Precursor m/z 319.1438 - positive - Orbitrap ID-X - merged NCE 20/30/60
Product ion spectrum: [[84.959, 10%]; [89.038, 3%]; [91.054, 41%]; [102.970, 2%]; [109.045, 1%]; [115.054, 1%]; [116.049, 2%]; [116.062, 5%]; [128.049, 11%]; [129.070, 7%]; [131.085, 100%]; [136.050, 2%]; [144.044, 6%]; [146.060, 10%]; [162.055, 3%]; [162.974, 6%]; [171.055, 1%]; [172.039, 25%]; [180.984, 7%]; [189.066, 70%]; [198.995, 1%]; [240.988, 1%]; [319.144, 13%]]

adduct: [M+H]+
fragments: 189.066 C10H9N2O2+, 172.039 C10H6NO2+, 146.060 C9H8NO+, 144.044 C9H6NO+, 131.085 C10H11+, 129.070 C10H9+, 128.049 C9H6N+, 91.054 C7H7+
diagnostic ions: 91.054 = benzyl/tropylium
formula: C20H18N2O2
smiles: c1cccc2c1CC(C)C2NC(=O)c1c[nH]c(=O)c2ccccc12
